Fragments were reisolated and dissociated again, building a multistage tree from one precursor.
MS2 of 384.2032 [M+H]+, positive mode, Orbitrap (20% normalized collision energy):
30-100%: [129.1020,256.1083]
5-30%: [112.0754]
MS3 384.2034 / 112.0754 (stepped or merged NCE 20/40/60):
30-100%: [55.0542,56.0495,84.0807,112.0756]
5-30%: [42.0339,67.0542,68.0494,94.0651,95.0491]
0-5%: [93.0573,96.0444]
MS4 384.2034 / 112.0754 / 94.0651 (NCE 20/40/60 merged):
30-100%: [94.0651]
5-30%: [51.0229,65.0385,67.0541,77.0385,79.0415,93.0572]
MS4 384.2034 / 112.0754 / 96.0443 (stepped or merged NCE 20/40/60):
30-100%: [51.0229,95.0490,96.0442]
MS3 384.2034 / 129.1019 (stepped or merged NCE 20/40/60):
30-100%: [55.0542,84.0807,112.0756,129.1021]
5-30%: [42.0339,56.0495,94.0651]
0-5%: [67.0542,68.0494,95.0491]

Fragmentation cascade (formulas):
C20H26N5O3+, minus C14H16N4O2 gives C6H10NO+, minus H2O gives C6H8N+
C20H26N5O3+, minus C14H16N4O2 gives C6H10NO+, minus CH4 gives C5H6NO+
C20H26N5O3+, minus C14H13N3O2 gives C6H13N2O+
1. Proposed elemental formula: C20H25N5O3
2. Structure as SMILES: CCn1nc(C)cc1C(=O)Nc1ccccc1C(=O)N1CCC(C(N)=O)CC1
